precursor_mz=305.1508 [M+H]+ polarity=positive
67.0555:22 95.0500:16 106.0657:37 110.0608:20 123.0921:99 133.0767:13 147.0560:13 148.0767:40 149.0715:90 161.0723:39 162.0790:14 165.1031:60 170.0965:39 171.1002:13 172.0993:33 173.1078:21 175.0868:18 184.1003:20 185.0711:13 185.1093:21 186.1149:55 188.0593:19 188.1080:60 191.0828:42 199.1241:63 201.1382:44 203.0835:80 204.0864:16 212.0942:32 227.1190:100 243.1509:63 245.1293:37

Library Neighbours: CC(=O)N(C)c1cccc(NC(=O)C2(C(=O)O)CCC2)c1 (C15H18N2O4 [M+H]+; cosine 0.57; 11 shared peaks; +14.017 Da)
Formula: C16H20N2O4
Rdbe: 8
Smiles: CC(=O)N(C)c1cccc(NC(=O)C2(C(=O)O)CCCC2)c1
Instrument: Bruker timsTOF Pro 2
Collision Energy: 40 eV
Ccs: 180.3
